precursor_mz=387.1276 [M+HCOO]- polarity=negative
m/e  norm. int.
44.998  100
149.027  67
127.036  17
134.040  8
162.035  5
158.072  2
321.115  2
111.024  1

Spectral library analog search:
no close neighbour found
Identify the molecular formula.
C18H16F2N4O
Structure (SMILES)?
Cn1cc(-c2cc(CNC(=O)Cc3ccc(F)cc3F)ccn2)cn1
Instrument:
Orbitrap ID-X
Which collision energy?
60% (normalized)
